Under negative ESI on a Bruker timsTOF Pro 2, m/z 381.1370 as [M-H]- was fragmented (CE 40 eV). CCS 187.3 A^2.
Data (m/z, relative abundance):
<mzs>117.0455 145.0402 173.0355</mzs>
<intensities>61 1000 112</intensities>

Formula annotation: C20H19FN4O3. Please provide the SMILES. c1ccc2[nH]c(=O)n(CC(=O)N3CCN(C(=O)c4cccc(F)c4)CC3)c2c1. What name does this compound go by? 1-{2-[4-(3-fluorobenzoyl)piperazin-1-yl]-2-oxoethyl}-2,3-dihydro-1H-1,3-benzodiazol-2-one.
